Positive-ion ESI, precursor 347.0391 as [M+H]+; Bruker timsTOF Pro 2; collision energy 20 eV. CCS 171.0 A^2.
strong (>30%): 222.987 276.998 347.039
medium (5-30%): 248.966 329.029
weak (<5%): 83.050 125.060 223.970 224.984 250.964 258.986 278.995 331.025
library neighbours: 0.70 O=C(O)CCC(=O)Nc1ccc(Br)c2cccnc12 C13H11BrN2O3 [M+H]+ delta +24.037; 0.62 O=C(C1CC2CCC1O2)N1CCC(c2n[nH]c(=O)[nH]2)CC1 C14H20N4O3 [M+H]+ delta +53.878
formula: C16H15BrN2O2
fragments: 276.998 C12H10BrN2O+, 248.966 C10H6BrN2O+, 222.987 C9H8BrN2+
smiles: O=C(Nc1nccc2cc(Br)ccc12)C1CC12CCOC2
